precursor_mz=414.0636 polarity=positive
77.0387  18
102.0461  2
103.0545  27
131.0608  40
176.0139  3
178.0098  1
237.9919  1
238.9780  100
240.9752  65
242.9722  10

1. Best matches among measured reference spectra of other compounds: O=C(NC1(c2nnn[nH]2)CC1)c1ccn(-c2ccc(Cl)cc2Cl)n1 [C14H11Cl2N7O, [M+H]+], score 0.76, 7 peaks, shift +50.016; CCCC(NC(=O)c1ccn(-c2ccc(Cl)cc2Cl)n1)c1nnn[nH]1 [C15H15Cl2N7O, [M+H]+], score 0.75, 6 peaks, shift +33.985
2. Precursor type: [M+H]+
3. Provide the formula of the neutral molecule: C18H13Cl2N7O
4. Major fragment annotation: 238.9780 C10H5Cl2N2O+, 77.0387 C6H5+
5. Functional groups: amide, benzene ring, pyrazole, aryl chloride
6. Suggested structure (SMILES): O=C(NC(c1ccccc1)c1nn[nH]n1)c1ccn(-c2ccc(Cl)cc2Cl)n1
7. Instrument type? Bruker timsTOF Pro 2
8. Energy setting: 40 eV
9. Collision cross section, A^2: 198.5
